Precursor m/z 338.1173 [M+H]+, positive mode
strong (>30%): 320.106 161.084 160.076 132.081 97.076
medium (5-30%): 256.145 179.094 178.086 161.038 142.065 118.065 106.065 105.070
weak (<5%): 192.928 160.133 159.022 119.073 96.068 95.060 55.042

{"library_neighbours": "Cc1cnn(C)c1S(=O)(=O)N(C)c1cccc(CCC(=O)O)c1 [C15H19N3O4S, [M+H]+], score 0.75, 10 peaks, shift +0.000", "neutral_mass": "337.1096", "formula": "C15H19N3O4S", "fragments": "161.084 C10H11NO+; 160.076 C10H10NO+; 97.076 C5H9N2+", "groups": "carboxylic acid, aniline nitrogen, sulfonamide, benzene ring, pyrazole", "smiles": "N(c1ccc(CCCC(=O)O)cc1)S(=O)(=O)c1c(C)cnn1C", "instrument": "Orbitrap ID-X", "collision_energy": "30% (normalized)"}
